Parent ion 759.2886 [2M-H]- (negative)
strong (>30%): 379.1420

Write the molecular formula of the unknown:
C20H20N4O4
Instrument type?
Bruker timsTOF Pro 2
Energy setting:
40 eV
CCS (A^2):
270.4
